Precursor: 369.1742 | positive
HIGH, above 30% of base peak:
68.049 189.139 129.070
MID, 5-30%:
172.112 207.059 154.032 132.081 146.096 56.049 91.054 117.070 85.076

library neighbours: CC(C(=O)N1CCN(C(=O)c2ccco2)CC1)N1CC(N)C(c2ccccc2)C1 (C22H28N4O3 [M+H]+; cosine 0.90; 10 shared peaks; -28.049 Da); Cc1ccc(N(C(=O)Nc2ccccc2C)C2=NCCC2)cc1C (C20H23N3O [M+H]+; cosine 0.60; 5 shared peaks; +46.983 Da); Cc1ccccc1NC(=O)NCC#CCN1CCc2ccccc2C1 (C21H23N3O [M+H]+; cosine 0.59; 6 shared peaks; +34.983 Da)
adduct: [M+H]+
neutral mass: 368.1671
formula: C20H24N4OS
precursor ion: C20H25N4OS+
fragments: 189.139 C12H17N2+, 129.070 C10H9+, 68.049 C4H6N+
smiles: C(C)(c1nc2sc(C)c(C)c2c(=O)[nH]1)N1CC(N)C(c2ccccc2)C1
instrument: Orbitrap ID-X
collision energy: NCE 60%
